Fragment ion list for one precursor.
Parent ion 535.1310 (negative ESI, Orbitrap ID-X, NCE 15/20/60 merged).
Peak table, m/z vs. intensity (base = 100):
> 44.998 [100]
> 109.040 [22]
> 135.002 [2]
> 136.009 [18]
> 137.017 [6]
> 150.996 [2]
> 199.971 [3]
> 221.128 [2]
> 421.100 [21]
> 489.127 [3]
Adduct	[M+HCOO]-
Neutral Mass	490.1345
Precursor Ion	C23H27N4O7S2-
Fragments	421.100 C18H21N4O4S2-; 137.017 C6H5N2S-; 136.009 C6H4N2S-; 109.040 C5H5N2O-
Formula	C22H26N4O5S2
Rdbe	12
Groups	amide; sulfonamide; piperidine; furan; thiophene
Smiles	Cc1ccc(CNC(=O)C2CCN(S(=O)(=O)c3cc(-c4noc(C5CC5)n4)sc3C)CC2)o1
